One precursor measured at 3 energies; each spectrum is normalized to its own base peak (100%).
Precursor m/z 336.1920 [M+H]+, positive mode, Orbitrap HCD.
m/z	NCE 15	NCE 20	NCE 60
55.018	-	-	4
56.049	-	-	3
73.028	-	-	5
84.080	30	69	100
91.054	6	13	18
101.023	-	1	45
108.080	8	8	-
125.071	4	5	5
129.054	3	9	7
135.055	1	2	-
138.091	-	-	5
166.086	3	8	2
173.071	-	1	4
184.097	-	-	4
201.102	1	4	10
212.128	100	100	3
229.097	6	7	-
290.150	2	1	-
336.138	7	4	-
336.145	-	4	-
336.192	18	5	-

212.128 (C11H18NO3+) is most intense at low collision energy but is overtaken by 84.080 (C5H10N+) at high collision energy.
Empirical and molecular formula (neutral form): C17H25N3O4
Putative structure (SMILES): CCOC(=O)CCC(=O)N1CCCC(Oc2nc(C)cc(C)n2)C1
